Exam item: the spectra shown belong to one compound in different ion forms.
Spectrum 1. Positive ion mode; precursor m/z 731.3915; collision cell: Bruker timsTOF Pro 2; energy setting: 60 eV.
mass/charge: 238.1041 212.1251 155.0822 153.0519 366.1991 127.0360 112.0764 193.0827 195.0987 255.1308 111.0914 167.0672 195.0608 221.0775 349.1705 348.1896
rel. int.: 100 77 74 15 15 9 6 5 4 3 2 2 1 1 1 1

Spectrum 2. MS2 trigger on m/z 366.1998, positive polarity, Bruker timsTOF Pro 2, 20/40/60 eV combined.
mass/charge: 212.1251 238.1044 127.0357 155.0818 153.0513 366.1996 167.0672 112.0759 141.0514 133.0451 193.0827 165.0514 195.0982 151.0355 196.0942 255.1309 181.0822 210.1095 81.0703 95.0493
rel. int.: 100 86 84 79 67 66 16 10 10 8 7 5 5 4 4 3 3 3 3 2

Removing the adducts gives 365.1921 from 731.3915 as [2M+H]+; 365.1925 from 366.1998 as [M+H]+.
Formula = C19H25F2N3O2
Fragments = from the [M+H]+ precursor, 238.1044 C13H14F2NO+; 212.1251 C12H16F2N+; 155.0818 C7H11N2O2+; 153.0513 C9H7F2+; 127.0357 C7H5F2+
Smiles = C1(=O)CCC(C)(CNC(=O)N2CCC(Cc3cc(F)cc(F)c3)CC2)N1
